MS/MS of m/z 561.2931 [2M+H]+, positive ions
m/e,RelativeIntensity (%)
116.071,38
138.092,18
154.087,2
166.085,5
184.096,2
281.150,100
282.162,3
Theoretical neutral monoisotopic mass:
280.1423
What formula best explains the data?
C14H20N2O4
Annotate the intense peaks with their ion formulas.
281.150 C14H21N2O4+; 166.085 C9H12NO2+; 138.092 C8H12NO+; 116.071 C5H10NO2+
What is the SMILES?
Cc1noc(C)c1CC(C)C(=O)N(CC(=O)O)C1CC1
Instrument:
Bruker timsTOF Pro 2
CE:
40 eV
CCS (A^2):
220.4
